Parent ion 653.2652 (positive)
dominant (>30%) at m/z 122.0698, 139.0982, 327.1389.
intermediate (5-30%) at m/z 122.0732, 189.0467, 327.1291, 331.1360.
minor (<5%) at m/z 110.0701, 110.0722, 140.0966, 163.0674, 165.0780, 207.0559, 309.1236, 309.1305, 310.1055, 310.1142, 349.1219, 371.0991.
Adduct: [2M+H]+
Formula: C16H15FN6O
Fragments: 139.0982 C6H11N4+, 122.0698 C6H8N3+
Smiles: O=C(NCc1nnc2n1CCC2)c1cc(-c2ccc(F)cc2)[nH]n1
Instrument: Bruker timsTOF Pro 2
Collision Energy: 60 eV
Ccs: 256.8
